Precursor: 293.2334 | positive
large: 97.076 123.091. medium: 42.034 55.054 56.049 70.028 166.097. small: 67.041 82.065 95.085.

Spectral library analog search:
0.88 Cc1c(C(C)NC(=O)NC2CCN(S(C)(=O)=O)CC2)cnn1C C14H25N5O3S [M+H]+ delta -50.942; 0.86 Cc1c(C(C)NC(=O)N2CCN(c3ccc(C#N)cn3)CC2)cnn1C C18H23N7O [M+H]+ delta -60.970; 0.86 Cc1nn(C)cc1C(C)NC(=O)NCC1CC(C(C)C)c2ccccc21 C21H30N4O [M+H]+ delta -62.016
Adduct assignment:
[M+H]+
Formula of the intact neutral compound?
C16H28N4O
What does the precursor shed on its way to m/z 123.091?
C9H18N2O
Anyone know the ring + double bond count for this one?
5
Structure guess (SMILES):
Cc1c(C(C)NC(=O)N(C)CC2CCCCC2)cnn1C
MS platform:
Orbitrap ID-X
Which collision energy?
NCE 60%
